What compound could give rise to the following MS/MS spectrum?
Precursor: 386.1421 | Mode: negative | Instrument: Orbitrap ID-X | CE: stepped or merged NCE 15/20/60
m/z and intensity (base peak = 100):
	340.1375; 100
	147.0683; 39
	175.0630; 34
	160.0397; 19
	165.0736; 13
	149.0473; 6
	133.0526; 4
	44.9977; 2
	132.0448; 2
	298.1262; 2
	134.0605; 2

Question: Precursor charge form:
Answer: [M+HCOO]-
Question: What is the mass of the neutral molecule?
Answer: 341.1449
Question: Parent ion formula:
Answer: C21H24NO4S-
Question: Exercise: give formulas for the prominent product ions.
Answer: 340.1375 C20H22NO2S-, 175.0630 C10H9NO2-, 147.0683 C9H9NO-
Question: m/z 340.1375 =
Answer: C20H22NO2S-
Question: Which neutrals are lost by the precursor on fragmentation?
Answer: CH2O2 (formic acid from the adduct) to 340.1375
Question: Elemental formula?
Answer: C20H23NO2S
Question: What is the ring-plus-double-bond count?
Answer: 10
Question: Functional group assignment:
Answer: amide; ketone; thioether; benzene ring
Question: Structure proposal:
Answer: CC(C)(C)c1ccc(SCC(=O)c2ccc(NC(C)=O)cc2)cc1
Question: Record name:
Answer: N-(4-{[(4-tert-butylphenyl)sulfanyl]acetyl}phenyl)acetamide
